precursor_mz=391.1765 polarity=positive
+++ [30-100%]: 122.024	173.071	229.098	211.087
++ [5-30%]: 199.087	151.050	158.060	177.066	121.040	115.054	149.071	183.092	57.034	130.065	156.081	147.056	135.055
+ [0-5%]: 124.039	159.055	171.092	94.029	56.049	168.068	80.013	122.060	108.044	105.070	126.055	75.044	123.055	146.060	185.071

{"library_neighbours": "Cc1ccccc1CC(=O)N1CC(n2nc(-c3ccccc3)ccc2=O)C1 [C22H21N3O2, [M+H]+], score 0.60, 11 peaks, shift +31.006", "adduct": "[M+H]+", "candidate_formulas": "C22H22N4O3 (+0.1 ppm), C14H32ClN2O6P (+1.5 ppm), C12H29ClFN6O3P (-4.9 ppm); 55 CHNOPSFCl formulas within 5 ppm", "formula": "C22H22N4O3", "precursor_ion": "C22H23N4O3+", "fragments": "211.087 C13H11N2O+; 173.071 C10H9N2O+; 122.024 C6H4NO2+", "smiles": "CC(C)Oc1ccc(C(=O)N2CC(n3nc(-c4ccccc4)ccc3=O)C2)cn1", "instrument": "Orbitrap ID-X", "collision_energy": "NCE 60"}
